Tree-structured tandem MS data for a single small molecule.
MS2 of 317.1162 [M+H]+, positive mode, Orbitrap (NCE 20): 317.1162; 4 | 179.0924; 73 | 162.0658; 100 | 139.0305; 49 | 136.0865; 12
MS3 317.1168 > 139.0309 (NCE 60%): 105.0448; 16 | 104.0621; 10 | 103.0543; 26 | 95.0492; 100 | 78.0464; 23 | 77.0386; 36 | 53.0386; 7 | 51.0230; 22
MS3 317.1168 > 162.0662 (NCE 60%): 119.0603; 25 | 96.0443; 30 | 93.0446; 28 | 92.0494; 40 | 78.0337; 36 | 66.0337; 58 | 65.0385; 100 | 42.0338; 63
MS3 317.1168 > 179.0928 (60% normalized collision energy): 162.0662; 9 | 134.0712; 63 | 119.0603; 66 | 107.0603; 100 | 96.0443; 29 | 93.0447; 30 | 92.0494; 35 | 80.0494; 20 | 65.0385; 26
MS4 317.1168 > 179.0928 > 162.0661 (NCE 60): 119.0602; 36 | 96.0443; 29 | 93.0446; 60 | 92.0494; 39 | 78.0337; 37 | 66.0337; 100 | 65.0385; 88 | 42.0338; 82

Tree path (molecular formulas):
C16H18ClN4O+ -(C8H10N4O)-> C8H8Cl+
C16H18ClN4O+ -(C8H10ClN)-> C8H8N3O+
C16H18ClN4O+ -(C8H7Cl)-> C8H11N4O+ -(H3N)-> C8H8N3O+
- Which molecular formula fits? C16H17ClN4O
- Elucidated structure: CC(NC(=O)N1CCc2nccnc2C1)c1cccc(Cl)c1
